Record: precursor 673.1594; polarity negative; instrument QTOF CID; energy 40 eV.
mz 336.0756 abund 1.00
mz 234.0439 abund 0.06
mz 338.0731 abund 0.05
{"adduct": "[2M-H]-", "neutral_mass": "337.0829", "formula": "C15H16ClN3O4", "fragments": "336.0756 C15H15ClN3O4-, 234.0439 C11H9ClN3O-", "rdbe": "9", "groups": "carboxylic acid; amide; alcohol; benzene ring; pyrazole; aryl chloride", "name": "(2S)-4-{[1-(4-chlorophenyl)-3-methyl-1H-pyrazol-4-yl]formamido}-2-hydroxybutanoic acid", "smiles": "c1cc(Cl)ccc1-n1cc(C(=O)NCCC(O)C(=O)O)c(C)n1"}
